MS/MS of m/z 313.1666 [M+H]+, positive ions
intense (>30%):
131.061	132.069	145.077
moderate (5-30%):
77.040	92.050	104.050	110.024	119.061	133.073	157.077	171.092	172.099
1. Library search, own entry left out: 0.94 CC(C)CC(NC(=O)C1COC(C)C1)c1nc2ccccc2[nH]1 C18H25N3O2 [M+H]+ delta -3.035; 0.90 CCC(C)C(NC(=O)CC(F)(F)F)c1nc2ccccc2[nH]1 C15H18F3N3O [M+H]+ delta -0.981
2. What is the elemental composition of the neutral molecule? C17H20N4O2
3. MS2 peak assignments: 171.092 C11H11N2+, 145.077 C9H9N2+, 132.069 C8H8N2+, 131.061 C8H7N2+, 119.061 C7H7N2+, 110.024 C5H4NO2+, 92.050 C6H6N+, 77.040 C6H5+
4. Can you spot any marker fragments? 77.040 = phenyl
5. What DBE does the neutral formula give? 10
6. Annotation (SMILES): Cc1cc(C(=O)NC(CC(C)C)c2nc3ccccc3[nH]2)on1
7. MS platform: Bruker timsTOF Pro 2
8. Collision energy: 60 eV
9. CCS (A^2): 181.4
